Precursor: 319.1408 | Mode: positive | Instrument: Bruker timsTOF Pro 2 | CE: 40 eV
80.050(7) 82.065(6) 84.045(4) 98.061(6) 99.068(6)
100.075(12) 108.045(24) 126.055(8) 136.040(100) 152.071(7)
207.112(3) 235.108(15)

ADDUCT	[M+H]+
CANDIDATE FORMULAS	C15H18N4O4 (+2.3 ppm), C18H17F3N2 (-2.7 ppm), C10H19ClN8O2 (+4.9 ppm), C10H18F4N4O3 (+6.4 ppm); 44 CHNOPSFCl formulas within 10 ppm
FORMULA	C15H18N4O4
DIAGNOSTIC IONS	100.075 = methylene-morpholinium
GROUPS	amide; morpholine
SMILES	Cc1noc(C2C(C)OCCN2C(=O)c2cc(C3CC3)no2)n1
